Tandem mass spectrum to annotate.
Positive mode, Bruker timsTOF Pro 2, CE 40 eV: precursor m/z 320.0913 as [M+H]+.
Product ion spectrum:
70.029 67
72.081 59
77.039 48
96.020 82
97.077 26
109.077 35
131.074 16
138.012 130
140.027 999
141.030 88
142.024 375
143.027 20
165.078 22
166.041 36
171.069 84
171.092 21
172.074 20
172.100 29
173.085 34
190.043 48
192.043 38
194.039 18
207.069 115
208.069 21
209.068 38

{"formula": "C14H14ClN5O2", "smiles": "O=C(c1c[nH]nn1)N(C)C1CCN(c2ccccc2Cl)C1=O"}
